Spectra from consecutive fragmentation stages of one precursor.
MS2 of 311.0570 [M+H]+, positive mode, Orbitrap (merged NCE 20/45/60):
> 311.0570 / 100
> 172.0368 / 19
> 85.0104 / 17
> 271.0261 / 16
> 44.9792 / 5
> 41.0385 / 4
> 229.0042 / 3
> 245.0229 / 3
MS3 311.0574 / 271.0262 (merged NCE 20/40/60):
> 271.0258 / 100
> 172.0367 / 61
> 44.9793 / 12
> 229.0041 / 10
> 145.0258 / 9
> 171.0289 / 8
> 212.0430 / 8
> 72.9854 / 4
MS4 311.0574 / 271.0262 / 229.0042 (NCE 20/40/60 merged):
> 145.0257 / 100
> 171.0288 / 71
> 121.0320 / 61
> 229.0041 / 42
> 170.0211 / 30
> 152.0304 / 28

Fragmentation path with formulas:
C13H10F3N4S+, minus C3H4 gives C10H6F3N4S+, minus CH2N2 gives C9H4F3N2S+
Question: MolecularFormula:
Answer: C13H9F3N4S
Question: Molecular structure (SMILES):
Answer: FC(F)(F)c1cccc(-c2nnc3sc(C4CC4)nn23)c1
Question: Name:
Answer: 6-cyclopropyl-3-[3-(trifluoromethyl)phenyl][1,2,4]triazolo[3,4-b][1,3,4]thiadiazole
